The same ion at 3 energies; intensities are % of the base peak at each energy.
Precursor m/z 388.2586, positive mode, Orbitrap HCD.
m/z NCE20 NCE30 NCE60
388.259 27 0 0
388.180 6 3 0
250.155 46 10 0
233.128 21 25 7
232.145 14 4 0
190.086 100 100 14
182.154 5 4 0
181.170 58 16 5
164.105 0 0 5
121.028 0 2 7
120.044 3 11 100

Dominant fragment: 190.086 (C11H12NO2+) at low energy, 120.044 (C7H6NO+) at high energy.
Ion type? [M+H]+
Fragment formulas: 250.155 C13H20N3O2+, 233.128 C13H17N2O2+, 232.145 C13H18N3O+, 190.086 C11H12NO2+, 181.170 C11H21N2+, 120.044 C7H6NO+
Deduce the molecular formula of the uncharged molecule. C22H33N3O3
Any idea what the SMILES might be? c1cc(NC(=O)C(C)C)ccc1C(=O)NCCNC(=O)CCC1CCCCC1
